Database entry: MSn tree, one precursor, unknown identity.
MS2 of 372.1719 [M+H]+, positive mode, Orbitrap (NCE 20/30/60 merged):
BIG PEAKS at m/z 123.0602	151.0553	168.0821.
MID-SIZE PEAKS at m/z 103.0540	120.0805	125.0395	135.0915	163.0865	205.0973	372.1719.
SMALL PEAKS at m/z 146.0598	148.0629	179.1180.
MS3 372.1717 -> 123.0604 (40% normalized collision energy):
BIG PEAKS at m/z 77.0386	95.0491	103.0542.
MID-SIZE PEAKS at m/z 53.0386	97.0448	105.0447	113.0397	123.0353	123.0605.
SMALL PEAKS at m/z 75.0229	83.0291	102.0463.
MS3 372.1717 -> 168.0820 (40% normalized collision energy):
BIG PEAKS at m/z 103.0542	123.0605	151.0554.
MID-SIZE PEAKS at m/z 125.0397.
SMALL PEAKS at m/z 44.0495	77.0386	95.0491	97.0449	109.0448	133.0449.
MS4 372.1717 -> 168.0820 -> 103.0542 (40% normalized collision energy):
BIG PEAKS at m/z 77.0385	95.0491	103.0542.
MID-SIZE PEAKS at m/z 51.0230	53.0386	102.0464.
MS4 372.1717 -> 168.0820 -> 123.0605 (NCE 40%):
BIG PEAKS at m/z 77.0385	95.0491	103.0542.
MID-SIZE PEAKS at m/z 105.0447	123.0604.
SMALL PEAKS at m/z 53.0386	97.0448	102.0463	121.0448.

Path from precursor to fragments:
C20H23FN3O3+ -(C12H15N3O3)-> C8H8F+
C20H23FN3O3+ -(C11H12N2O2)-> C9H11FNO+ -(CH4FNO)-> C8H7+
C20H23FN3O3+ -(C11H12N2O2)-> C9H11FNO+ -(CH3NO)-> C8H8F+
{"formula": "C20H22FN3O3", "smiles": "CC(=O)Nc1c(C)cc(NC(=O)NC2COc3ccc(F)cc3C2)cc1C", "name": "N-(4-{[(6-fluoro-3,4-dihydro-2H-1-benzopyran-3-yl)carbamoyl]amino}-2,6-dimethylphenyl)acetamide"}
